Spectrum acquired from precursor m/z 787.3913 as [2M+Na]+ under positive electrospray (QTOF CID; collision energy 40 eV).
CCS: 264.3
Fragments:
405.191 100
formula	C21H26N4O3
